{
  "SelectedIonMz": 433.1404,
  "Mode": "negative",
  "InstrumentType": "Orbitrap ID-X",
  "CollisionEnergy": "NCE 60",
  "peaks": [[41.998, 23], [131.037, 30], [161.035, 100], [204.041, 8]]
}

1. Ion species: [M+Cl]-
2. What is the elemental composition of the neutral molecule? C19H22N6O4
3. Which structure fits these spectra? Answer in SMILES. Cc1[nH]ncc1CCCNC(=O)CCNC(=O)c1cc2cccc([N+](=O)[O-])c2[nH]1
